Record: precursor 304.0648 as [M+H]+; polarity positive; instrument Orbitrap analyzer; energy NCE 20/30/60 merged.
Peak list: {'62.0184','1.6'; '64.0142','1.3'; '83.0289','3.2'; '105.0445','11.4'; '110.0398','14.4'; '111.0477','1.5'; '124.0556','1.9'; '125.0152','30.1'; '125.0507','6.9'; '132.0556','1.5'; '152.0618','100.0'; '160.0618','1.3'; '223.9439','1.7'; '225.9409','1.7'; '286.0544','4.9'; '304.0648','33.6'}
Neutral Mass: 303.0575
Fragments: 286.0544 C15H10ClFN3+, 152.0618 C7H7FN3+, 125.0152 C7H6Cl+
Diagnostic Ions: 125.0152 = chlorobenzyl
Formula: C15H11ClFN3O
Rdbe: 11
Smiles: O=C(Cc1cccc(Cl)c1)Nc1n[nH]c2cccc(F)c12
Name: EDJ-MED-c8e7a002-13
